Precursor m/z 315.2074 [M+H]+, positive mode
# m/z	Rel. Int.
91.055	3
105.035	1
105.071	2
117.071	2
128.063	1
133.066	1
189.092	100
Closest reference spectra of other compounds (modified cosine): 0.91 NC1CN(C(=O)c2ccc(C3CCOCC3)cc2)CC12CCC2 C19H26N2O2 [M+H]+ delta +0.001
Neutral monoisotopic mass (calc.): 314.1994
Candidate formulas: C12H26N8S (0.0 ppm), C19H26N2O2 (+2.2 ppm), C17H31O3P (-3.0 ppm), C14H26F4N2O (+6.4 ppm); 18 CHNOPSFCl formulas within 10 ppm
Formula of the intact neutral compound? C19H26N2O2
Which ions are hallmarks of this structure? 91.055 = benzyl/tropylium
Proposed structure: NC1CC(NC(=O)c2ccc(C3CCOCC3)cc2)C12CCC2
Instrument: Bruker timsTOF Pro 2
Collision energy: 40 eV
Collision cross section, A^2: 189.0
